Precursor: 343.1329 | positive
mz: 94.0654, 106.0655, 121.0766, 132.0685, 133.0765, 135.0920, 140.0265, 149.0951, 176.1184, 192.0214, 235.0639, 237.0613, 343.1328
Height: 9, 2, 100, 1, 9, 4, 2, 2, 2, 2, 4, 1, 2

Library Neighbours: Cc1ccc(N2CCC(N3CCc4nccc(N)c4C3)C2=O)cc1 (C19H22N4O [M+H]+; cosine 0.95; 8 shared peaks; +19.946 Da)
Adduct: [M+H]+
Formula: C18H19ClN4O
Fragments: 235.0639 C12H12ClN2O+, 135.0920 C8H11N2+, 133.0765 C8H9N2+, 121.0766 C7H9N2+, 94.0654 C6H8N+
Groups: lactam, tertiary amine, benzene ring, pyridine, aryl chloride
Smiles: Nc1ccnc2c1CN(C1CCN(c3ccc(Cl)cc3)C1=O)CC2
Name: 3-(4-amino-5,6,7,8-tetrahydro-1,6-naphthyridin-6-yl)-1-(4-chlorophenyl)pyrrolidin-2-one
Instrument: Bruker timsTOF Pro 2
Collision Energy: 40 eV
Ccs: 185.1
